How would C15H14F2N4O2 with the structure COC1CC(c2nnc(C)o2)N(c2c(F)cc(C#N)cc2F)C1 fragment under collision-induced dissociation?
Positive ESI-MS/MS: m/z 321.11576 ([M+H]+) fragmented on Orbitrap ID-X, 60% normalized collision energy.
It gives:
152.03078:3[C8H4F2N+] 158.04019:12 165.02614:11[C8H3F2N2+] 178.04657:7[C10H6F2N+] 185.05121:11[C11H6FN2+] 204.04971:2[C11H6F2N2+] 205.05745:100[C11H7F2N2+]
